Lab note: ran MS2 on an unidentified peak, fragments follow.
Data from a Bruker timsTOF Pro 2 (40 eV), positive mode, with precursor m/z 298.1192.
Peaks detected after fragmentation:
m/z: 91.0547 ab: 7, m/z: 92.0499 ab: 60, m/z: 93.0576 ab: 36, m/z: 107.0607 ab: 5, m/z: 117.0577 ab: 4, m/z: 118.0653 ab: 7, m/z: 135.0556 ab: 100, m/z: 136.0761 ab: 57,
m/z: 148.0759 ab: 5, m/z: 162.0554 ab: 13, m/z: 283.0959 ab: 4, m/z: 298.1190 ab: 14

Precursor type [M+H]+; M(neutral) = 298.1192 - 1.0073 = 297.1119 Da.
With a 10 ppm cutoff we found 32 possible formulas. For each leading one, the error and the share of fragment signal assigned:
C9H15N9OS -0.3 ppm, 100%
C13H16FN3O4 -1.9 ppm, 100%
C16H15N3O3 +2.0 ppm, 100%
C11H16ClN7O +4.8 ppm, 100%
Tie-break: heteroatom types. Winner C16H15N3O3 (+2.0 ppm, RDBE 11); runner-up C9H15N9OS needs more element kinds.
Assign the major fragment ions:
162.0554 C9H8NO2+, loss of C7H8N2O
136.0761 C8H10NO+, loss of C8H6N2O2
135.0556 C7H7N2O+, loss of C9H9NO2
93.0576 C6H7N+, loss of C10H9N2O3
92.0499 C6H6N+, loss of C10H10N2O3
The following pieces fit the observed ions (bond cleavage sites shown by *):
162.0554 *C(C)n1c(=O)oc2ccccc21
135.0556 *C(=O)NCc1cccnc1
93.0576 *Cc1cccnc1
92.0499 *Cc1cccnc1
The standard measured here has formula C16H15N3O3 and structure CC(C(=O)NCc1cccnc1)n1c(=O)oc2ccccc21.
